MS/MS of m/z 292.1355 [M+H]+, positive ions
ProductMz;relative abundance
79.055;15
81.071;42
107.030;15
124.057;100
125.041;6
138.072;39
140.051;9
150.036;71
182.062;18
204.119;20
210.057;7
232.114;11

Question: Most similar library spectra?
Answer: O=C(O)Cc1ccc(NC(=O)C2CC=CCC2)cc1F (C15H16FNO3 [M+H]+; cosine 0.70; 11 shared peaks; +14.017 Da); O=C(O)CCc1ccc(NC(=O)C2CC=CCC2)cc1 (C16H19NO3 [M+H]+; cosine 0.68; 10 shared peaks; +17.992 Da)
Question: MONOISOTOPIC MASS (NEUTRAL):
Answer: 291.1271
Question: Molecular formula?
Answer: C16H18FNO3
Question: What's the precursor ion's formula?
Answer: C16H19FNO3+
Question: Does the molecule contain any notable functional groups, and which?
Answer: ester; amide; methoxy; benzene ring; aryl fluoride
Question: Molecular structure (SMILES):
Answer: COC(=O)Cc1ccc(NC(=O)C2CC=CCC2)cc1F
Question: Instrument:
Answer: Bruker timsTOF Pro 2
Question: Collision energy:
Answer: 40 eV
